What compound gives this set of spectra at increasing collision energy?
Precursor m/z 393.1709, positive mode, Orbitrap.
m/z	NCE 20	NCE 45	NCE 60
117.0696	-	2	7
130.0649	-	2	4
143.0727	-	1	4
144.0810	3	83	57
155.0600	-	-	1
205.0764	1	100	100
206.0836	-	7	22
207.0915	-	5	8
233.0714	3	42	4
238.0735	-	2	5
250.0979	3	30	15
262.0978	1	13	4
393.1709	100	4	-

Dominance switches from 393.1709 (C25H21N4O+) to 205.0764 (C14H9N2+) across the collision energy range.
adduct	[M+H]+
fragments	262.0978 C16H12N3O+, 250.0979 C15H12N3O+, 233.0714 C15H9N2O+, 206.0836 C14H10N2+, 205.0764 C14H9N2+, 144.0810 C10H10N+
formula	C25H20N4O
smiles	O=C(NCCc1c[nH]c2ccccc12)c1cc(-c2ccccn2)nc2ccccc12
